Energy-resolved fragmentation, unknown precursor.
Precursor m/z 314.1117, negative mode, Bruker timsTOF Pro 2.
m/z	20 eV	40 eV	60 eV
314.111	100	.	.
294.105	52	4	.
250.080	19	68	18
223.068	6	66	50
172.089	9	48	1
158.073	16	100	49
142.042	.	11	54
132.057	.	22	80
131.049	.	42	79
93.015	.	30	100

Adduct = [M-H]-
Fragments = 294.105 C17H13FN3O-, 172.089 C10H10N3-, 142.042 C8H4N3-, 132.057 C7H6N3-, 131.049 C9H7O-
Formula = C17H15F2N3O
Smiles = Fc1ccc(C2CN(c3nc4ccccc4[nH]3)CCO2)c(F)c1
